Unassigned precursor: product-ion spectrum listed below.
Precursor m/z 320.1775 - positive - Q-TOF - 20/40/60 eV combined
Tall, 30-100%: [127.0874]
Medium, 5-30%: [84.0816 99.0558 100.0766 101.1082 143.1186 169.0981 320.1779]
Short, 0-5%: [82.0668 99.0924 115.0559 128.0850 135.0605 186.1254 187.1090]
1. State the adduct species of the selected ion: [M+H]+
2. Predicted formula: C17H22FN3O2
3. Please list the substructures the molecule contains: amide, urea, benzene ring, aryl fluoride
4. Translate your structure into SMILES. CC(=O)N1CCCN(C(=O)NC2CC2c2cccc(F)c2)CC1
